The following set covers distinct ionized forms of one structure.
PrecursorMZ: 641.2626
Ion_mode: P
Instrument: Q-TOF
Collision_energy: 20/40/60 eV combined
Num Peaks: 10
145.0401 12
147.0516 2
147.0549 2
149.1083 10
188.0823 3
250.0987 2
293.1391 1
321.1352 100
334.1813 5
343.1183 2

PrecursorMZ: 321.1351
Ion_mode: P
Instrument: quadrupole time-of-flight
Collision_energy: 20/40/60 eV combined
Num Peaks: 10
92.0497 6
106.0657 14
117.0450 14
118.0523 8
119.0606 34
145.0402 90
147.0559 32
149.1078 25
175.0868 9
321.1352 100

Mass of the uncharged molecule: 320.1277 from 641.2626 as [2M+H]+; 320.1278 from 321.1351 as [M+H]+.
Formula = C18H16N4O2
Fragments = from the [2M+H]+ precursor, 321.1352 C18H17N4O2+, 188.0823 C10H10N3O+, 149.1083 C9H13N2+, 145.0401 C8H5N2O+
Smiles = C1CNC(=O)C(c2ccccc2)N1C(=O)c1c[nH]c2ncccc12
Name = 3-phenyl-4-{1H-pyrrolo[2,3-b]pyridine-3-carbonyl}piperazin-2-one
